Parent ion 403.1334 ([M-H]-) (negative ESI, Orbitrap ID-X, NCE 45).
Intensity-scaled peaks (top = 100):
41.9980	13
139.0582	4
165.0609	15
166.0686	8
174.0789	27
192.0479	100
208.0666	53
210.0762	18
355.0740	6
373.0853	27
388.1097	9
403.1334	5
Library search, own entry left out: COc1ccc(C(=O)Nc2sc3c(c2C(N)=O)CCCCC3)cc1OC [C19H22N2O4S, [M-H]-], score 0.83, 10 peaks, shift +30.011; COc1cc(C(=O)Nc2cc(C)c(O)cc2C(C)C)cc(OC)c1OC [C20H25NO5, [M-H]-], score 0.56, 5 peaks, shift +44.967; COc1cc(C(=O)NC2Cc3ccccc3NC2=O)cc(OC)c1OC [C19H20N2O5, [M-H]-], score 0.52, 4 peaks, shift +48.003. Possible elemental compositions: C20H24N2O5S (+0.2 ppm), C13H27ClF2N6S2 (+2.9 ppm), C14H27Cl2FN4O4 (+3.3 ppm); 82 CHNOPSFCl formulas within 5 ppm. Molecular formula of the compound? C20H24N2O5S. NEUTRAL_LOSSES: CH3 (a methyl radical) to 388.1097. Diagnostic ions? 41.9980 = cyanate. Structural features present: amide; methoxy; benzene ring; thiophene. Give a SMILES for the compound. COc1cc(C(=O)Nc2sc3c(c2C(N)=O)CCCCC3)cc(OC)c1OC. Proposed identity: 2-[(3,4,5-trimethoxybenzoyl)amino]-5,6,7,8-tetrahydro-4H-cyclohepta[b]thiophene-3-carboxamide.
